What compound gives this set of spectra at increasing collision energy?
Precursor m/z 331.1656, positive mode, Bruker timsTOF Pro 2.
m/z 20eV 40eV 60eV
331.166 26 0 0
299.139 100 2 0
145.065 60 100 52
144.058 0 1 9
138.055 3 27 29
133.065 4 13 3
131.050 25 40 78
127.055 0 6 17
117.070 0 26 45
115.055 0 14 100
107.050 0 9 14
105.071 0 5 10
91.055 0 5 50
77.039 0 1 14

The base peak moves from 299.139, C17H19N2O3+, at the lowest energy to 115.055, C9H7+, at the highest.
{"adduct": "[M+H]+", "fragments": "299.139 C17H19N2O3+, 145.065 C10H9O+, 138.055 C7H8NO2+, 133.065 C9H9O+, 131.050 C9H7O+, 127.055 C10H7+, 117.070 C9H9+, 115.055 C9H7+", "formula": "C18H22N2O4", "smiles": "C(=O)(NC1(COC)COc2ccccc2C1)c1cc(CCC)on1"}
